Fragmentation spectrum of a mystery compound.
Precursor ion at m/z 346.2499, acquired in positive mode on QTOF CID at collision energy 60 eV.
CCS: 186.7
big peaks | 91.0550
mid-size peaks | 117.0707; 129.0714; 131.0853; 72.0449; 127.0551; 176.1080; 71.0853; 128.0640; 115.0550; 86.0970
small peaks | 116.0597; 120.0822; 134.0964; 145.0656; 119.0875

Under [M+H]+, neutral M equals 346.2499 - 1.0073 = 345.2426 Da.
We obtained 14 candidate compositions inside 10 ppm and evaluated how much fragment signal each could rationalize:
C13H31N9S +0.9 ppm, 56%
C20H31N3O2 +2.9 ppm, 100%
C13H28FN9O +7.4 ppm, 67%
C15H29F2N7 -7.6 ppm, 64%
C25H31N -8.8 ppm, 86%
Assigning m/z 72.0449 as C3H6NO+ works for C20H31N3O2; the same peak has no subformula in C25H31N.
Record: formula C20H31N3O2; mass accuracy +2.9 ppm; RDBE 7; chosen by fragment support.
Consistent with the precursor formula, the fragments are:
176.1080 C11H14NO+, loss of C9H18N2O
131.0853 C10H11+, loss of C10H21N3O2
129.0714 C10H9+, loss of C10H23N3O2
127.0551 C10H7+, loss of C10H25N3O2
117.0707 C9H9+, loss of C11H23N3O2
91.0550 C7H7+, loss of C13H25N3O2; benzyl/tropylium
72.0449 C3H6NO+, loss of C17H26N2O
Confirmed: CCC(CC)N(CC)C(=O)NCC1CC(=O)N(C)C1c1ccccc1 (C20H31N3O2).
